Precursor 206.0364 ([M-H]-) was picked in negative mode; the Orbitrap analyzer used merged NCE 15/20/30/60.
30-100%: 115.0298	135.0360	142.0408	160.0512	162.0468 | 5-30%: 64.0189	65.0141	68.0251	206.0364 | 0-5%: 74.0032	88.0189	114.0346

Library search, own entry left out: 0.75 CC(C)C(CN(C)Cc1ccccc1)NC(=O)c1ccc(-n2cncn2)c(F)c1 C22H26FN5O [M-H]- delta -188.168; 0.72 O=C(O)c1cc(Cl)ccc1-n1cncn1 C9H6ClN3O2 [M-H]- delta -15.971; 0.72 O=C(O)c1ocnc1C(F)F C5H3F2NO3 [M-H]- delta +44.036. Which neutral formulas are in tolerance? C12H5N3O (+2.0 ppm), C9H6FN3O2 (-3.5 ppm). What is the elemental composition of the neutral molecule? C9H6FN3O2. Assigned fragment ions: 162.0468 C8H5FN3-; 142.0408 C8H4N3-; 68.0251 C2H2N3-. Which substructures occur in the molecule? carboxylic acid; benzene ring; aryl fluoride. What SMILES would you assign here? O=C(O)c1ccc(-n2cncn2)c(F)c1.
